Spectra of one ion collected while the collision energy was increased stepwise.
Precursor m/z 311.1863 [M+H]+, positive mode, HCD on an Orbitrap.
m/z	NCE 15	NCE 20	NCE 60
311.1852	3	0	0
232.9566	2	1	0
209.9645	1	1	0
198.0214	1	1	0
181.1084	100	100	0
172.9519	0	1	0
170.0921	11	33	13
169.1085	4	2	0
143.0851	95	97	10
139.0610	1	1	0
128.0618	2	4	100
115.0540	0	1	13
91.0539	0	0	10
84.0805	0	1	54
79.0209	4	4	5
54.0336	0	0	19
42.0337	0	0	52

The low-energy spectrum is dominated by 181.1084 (C8H13N4O+), the high-energy spectrum by 128.0618 (C10H8+).
1. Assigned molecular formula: C18H22N4O
2. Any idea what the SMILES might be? Cc1c(C(=O)N2CC=C(c3ccccc3)CC2)nnn1C(C)C
